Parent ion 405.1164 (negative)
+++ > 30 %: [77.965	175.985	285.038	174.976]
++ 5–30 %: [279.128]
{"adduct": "[M+HCOO]-", "candidate_formulas": "C15H21F5O2S (-0.1 ppm), C12H25O10P (-0.9 ppm), C15H24N2O4S2 (+1.2 ppm), C14H21ClN4O5 (-5.1 ppm), C11H22ClFN4O6 (-8.3 ppm); 105 CHNOPSFCl formulas within 10 ppm", "formula": "C15H24N2O4S2", "groups": "amide, methoxy, sulfonamide, pyrrolidine, thiophene", "smiles": "CCCC1(COC)CCCN1C(=O)c1sc(S(N)(=O)=O)cc1C", "instrument": "Bruker timsTOF Pro 2", "collision_energy": "60 eV", "ccs": "194.4"}
